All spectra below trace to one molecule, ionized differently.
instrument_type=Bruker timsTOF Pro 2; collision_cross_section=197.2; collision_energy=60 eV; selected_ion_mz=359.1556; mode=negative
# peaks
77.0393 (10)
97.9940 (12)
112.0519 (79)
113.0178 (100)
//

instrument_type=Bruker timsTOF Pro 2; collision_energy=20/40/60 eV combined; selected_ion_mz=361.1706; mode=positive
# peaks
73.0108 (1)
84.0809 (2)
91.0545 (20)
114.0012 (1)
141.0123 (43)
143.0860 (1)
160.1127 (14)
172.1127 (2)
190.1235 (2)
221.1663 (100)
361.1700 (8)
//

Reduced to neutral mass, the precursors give 360.1629 from 359.1556 as [M-H]-, 360.1633 from 361.1706 as [M+H]+.
Write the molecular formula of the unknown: C18H24N4O2S. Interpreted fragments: from the [M+H]+ precursor, 221.1663 C13H21N2O+, 160.1127 C11H14N+, 141.0123 C5H5N2OS+, 91.0545 C7H7+. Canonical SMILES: n1cc(C)sc1NC(=O)N(C)CC1(O)CCN(Cc2ccccc2)C1. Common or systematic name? 3-[(1-benzyl-3-hydroxypyrrolidin-3-yl)methyl]-3-methyl-1-(5-methyl-1,3-thiazol-2-yl)urea.
